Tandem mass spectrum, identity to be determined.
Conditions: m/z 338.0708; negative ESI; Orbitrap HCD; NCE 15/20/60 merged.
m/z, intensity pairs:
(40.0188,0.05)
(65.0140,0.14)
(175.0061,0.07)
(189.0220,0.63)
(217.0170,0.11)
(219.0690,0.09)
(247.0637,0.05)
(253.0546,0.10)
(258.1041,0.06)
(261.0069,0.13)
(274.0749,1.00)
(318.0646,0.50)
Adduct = [M-H]-
Neutral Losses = FH (hydrogen fluoride) to 318.0646
Formula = C15H15ClFN3O3
Smiles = CCCN(Cc1c(F)cccc1Cl)C(=O)c1cc(C(=O)O)[nH]n1
